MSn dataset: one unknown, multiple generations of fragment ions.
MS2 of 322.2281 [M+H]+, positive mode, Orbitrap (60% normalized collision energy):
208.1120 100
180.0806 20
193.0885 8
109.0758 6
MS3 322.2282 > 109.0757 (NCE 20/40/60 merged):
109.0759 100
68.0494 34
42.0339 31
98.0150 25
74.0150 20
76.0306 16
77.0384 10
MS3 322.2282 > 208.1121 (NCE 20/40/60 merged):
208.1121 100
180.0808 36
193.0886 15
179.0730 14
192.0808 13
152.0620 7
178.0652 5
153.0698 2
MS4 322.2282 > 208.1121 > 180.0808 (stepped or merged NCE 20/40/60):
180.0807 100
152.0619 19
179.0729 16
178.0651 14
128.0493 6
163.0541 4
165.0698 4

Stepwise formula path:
C21H28N3+ -(C6H14N2)-> C15H14N+ -(C2H4)-> C13H10N+
Q: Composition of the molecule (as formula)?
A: C21H27N3
Q: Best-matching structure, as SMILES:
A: CCn1c2ccccc2c2cc(CNCC3CCNCC3)ccc21
Q: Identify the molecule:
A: 1-(9-ethyl-9H-carbazol-3-yl)-N-(piperidin-4-ylmethyl)methanamine
